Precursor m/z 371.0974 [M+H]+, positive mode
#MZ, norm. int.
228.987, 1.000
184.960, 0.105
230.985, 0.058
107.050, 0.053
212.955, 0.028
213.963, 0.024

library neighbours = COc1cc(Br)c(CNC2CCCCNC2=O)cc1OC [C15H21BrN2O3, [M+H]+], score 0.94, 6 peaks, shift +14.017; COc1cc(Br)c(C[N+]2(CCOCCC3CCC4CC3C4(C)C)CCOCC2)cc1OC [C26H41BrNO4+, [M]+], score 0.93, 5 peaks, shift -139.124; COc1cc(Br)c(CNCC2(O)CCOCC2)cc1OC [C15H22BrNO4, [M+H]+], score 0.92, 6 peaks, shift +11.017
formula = C16H23BrN2O3
fragments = 228.987 C9H10BrO2+, 184.960 C7H6BrO+, 107.050 C7H7O+
diagnostic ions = 107.050 = hydroxybenzyl
name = 1-(4-{[(2-bromo-4,5-dimethoxyphenyl)methyl]amino}piperidin-1-yl)ethan-1-one
smiles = N(Cc1cc(OC)c(OC)cc1Br)C1CCN(C(C)=O)CC1
instrument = Bruker timsTOF Pro 2
collision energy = 20/40/60 eV combined
ccs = 179.6
